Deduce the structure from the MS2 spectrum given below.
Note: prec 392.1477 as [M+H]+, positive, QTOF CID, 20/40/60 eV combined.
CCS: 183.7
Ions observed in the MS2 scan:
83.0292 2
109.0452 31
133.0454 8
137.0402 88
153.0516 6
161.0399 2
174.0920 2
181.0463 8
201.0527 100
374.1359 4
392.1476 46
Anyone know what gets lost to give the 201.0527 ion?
C11H13NO2
Formula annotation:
C21H20F3NO3
What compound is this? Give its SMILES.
O=C(O)C1CN(C(=O)c2ccccc2CCC(F)(F)F)CC1c1ccccc1
